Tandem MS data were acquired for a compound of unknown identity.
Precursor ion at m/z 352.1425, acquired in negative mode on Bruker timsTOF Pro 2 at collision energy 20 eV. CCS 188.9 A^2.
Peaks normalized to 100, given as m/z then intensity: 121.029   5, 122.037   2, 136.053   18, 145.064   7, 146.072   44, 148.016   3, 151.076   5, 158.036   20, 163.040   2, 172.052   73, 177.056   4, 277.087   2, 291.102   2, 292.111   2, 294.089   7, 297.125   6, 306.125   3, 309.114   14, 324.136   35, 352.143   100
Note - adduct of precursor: [M-H]-. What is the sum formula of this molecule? C18H19N5O3. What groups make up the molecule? amide, methoxy, benzene ring. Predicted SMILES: O(C)c1ccc(OC)cc1CC(=O)Nc1ccc(C)c(-n2cnnn2)c1. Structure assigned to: 2-(2,5-dimethoxyphenyl)-N-[4-methyl-3-(1H-1,2,3,4-tetrazol-1-yl)phenyl]acetamide.
